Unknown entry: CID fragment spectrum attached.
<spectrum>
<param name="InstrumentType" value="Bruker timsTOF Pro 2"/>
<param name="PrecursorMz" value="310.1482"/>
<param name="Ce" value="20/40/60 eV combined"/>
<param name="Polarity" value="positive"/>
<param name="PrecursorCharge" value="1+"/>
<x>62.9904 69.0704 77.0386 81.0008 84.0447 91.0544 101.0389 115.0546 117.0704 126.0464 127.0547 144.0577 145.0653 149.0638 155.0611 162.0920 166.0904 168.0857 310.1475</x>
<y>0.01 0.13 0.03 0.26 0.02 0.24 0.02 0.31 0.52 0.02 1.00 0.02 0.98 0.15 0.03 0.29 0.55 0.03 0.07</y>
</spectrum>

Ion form [M+H]+; neutral M computed as 310.1482 - 1.0073 = 309.1409.
24 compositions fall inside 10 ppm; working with C16H23NO3S (+3.4 ppm; RDBE 6).
Main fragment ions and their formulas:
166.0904 C6H16NO2S+, loss of C10H8O
145.0653 C10H9O+, loss of C6H15NO2S
127.0547 C10H7+, loss of C6H17NO3S
117.0704 C9H9+, loss of C7H15NO3S
115.0546 C9H7+, loss of C7H17NO3S
The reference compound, CC(C)(CCS(C)(=O)=O)NC(=O)C1CC1c1ccccc1, has the formula C16H23NO3S.
